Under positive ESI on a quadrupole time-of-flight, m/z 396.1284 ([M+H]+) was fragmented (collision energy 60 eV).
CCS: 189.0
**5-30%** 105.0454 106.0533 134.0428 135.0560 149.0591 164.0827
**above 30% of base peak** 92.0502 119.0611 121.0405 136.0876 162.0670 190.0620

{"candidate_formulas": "C12H19F6N5OS (-0.8 ppm), C17H16F3N5O3 (+1.5 ppm), C20H15F2N5O2 (+4.4 ppm); 140 CHNOPSFCl formulas within 10 ppm", "formula": "C17H16F3N5O3", "precursor_ion": "C17H17F3N5O3+", "smiles": "Cn1nc(-c2ccco2)cc1NC(=O)NCc1ccc(OCC(F)(F)F)nc1"}
